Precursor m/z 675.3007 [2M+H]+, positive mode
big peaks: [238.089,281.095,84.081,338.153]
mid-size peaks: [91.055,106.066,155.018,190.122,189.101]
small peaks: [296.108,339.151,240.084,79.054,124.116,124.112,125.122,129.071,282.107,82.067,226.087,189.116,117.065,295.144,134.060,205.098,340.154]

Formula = C16H23N3O3S
Fragments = 281.095 C13H17N2O3S+; 238.089 C12H16NO2S+; 84.081 C5H10N+
Smiles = C=CCNC(=O)NCc1cccc(S(=O)(=O)N2CCCCC2)c1
Instrument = Bruker timsTOF Pro 2
Collision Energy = 60 eV
Ccs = 248.2
